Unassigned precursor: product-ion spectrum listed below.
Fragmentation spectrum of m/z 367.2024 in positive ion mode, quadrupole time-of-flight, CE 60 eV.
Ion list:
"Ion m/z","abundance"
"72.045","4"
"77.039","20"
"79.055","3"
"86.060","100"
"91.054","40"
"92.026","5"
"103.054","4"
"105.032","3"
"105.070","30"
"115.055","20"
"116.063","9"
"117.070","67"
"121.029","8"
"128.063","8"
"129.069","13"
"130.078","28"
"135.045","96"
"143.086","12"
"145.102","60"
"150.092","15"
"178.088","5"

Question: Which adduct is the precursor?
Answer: [M+H]+
Question: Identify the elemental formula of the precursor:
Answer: C22H27N2O3+
Question: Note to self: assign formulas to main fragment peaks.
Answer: 145.102 C11H13+; 135.045 C8H7O2+; 117.070 C9H9+; 91.054 C7H7+; 86.060 C4H8NO+
Question: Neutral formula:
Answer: C22H26N2O3
Question: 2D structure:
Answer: CN(C)C(=O)COc1ccccc1C(=O)NCC1CCCc2ccccc21
Question: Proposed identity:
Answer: 2-[(dimethylcarbamoyl)methoxy]-N-[(1,2,3,4-tetrahydronaphthalen-1-yl)methyl]benzamide
